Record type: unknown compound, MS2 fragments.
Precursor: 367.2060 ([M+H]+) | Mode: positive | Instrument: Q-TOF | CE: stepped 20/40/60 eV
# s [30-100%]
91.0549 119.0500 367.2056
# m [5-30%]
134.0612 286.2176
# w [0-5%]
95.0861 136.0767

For [M+H]+ the neutral molecule weighs 367.2060 - 1.0073 = 366.1987.
Of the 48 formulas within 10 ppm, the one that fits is C19H30N2O3S (+2.8 ppm, RDBE 6).
Explaining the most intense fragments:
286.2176 C19H28NO+, loss of H3NO2S
136.0767 C8H10NO+, loss of C11H21NO2S
134.0612 C8H8NO+, loss of C11H23NO2S
119.0500 C8H7O+, loss of C11H24N2O2S
91.0549 C7H7+, loss of C12H24N2O3S; benzyl/tropylium
The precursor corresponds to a C19H30N2O3S species with structure CC(C)(C)C1CCC(CNC(=O)c2cccc(CS(N)(=O)=O)c2)CC1.
